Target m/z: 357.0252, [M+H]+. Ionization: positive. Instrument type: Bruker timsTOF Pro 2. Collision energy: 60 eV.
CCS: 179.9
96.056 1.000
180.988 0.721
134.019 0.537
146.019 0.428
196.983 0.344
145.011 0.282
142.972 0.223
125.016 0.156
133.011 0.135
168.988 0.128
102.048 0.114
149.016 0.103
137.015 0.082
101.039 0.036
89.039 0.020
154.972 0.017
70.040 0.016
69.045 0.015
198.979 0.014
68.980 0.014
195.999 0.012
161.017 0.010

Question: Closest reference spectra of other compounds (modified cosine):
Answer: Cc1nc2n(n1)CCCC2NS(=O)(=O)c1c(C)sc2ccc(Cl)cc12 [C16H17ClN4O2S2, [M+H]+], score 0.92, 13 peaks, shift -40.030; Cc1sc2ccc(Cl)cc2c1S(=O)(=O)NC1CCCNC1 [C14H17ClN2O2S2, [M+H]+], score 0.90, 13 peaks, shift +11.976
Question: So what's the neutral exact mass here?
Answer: 356.0168
Question: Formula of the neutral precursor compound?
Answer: C13H13ClN4O2S2
Question: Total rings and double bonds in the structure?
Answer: 9
Question: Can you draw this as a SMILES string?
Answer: Cc1sc2ccc(Cl)cc2c1S(=O)(=O)NC(C)c1nc[nH]n1
